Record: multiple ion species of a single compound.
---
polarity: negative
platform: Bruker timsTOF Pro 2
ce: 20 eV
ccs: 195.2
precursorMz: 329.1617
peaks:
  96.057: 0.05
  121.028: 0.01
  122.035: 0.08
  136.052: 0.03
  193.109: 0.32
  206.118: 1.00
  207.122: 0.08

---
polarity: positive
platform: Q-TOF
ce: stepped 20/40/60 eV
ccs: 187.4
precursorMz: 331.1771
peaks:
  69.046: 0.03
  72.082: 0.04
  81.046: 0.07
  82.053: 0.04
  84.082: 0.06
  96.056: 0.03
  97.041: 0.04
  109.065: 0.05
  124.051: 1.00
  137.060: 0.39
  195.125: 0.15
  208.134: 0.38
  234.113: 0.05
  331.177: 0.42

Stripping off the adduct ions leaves 330.1690 from 329.1617 as [M-H]-, 330.1698 from 331.1771 as [M+H]+.
{"formula": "C17H22N4O3", "fragments": "from the [M-H]- precursor, 206.118 C12H16NO2-, 193.109 C9H13N4O-, 122.035 C5H4N3O-, 96.057 C4H6N3-", "smiles": "c1(NC(=O)N2Cc3ccc(OC)cc3OC(C)(C)C2)cnn(C)c1"}
